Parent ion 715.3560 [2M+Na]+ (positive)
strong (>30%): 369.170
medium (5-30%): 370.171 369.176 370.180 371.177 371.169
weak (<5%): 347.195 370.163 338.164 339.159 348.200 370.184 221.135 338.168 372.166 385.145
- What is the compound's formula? C18H26N4OS
- Proposed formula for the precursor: C36H52N8NaO2S2+
- Functional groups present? urea, thiophene, pyrazole
- Best-matching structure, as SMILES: CCc1sc(C(C)NC(=O)N2CCCc3c(cnn3C)C2)cc1C
- Which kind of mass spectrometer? Bruker timsTOF Pro 2
- Which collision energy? 20 eV
- Collision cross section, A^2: 257.5
